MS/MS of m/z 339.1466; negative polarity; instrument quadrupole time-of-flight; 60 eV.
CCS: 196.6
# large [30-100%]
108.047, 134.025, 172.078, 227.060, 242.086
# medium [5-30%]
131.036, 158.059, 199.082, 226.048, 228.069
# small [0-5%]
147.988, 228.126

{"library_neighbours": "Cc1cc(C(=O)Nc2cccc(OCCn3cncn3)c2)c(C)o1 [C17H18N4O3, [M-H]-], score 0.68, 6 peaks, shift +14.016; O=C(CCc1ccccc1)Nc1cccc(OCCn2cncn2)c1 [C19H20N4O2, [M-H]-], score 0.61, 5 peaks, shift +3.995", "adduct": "[M-H]-", "candidate_formulas": "C18H20N4O3 (+1.0 ppm), C15H24ClF3N2O (+2.8 ppm), C10H24N6O5S (+2.9 ppm); 51 CHNOPSFCl formulas within 10 ppm", "formula": "C18H20N4O3", "groups": "amide; benzene ring; furan", "name": "2,4,5-trimethyl-N-{3-[2-(1H-1,2,4-triazol-1-yl)ethoxy]phenyl}furan-3-carboxamide", "smiles": "Cc1oc(C)c(C(=O)Nc2cccc(OCCn3cncn3)c2)c1C"}
